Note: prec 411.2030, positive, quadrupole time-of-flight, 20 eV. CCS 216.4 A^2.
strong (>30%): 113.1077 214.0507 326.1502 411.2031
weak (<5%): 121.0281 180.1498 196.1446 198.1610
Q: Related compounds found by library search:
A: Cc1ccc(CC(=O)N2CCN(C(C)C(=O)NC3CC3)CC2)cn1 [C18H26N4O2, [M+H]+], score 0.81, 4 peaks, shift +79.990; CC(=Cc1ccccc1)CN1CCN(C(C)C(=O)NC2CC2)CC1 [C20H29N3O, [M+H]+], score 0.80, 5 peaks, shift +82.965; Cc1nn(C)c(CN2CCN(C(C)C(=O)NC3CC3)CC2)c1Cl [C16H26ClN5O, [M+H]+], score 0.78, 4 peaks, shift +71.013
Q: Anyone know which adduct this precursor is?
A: [M+H]+
Q: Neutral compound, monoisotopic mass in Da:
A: 410.1954
Q: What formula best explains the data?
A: C22H26N4O4
Q: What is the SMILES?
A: CC(C(=O)NC1CC1)N1CCN(C(=O)c2ccc(NC(=O)c3ccco3)cc2)CC1
